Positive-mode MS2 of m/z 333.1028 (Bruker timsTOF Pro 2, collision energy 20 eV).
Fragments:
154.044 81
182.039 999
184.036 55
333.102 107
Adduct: [M+H]+. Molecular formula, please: C15H16N4O3S. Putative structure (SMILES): Cc1cc(N)nc(SCC(=O)Nc2ccc3c(c2)OCCO3)n1. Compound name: 2-[(4-amino-6-methylpyrimidin-2-yl)sulfanyl]-N-(2,3-dihydro-1,4-benzodioxin-6-yl)acetamide.
